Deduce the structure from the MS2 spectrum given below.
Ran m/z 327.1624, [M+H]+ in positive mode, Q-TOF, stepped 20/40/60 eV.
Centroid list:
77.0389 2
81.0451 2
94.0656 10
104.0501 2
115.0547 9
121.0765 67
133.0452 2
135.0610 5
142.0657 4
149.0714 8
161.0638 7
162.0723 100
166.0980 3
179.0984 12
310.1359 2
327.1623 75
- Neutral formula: C18H19FN4O
- Proposed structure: c12[nH]ncc1CCC(C(=O)NCCc1c[nH]c3ccc(F)cc13)C2
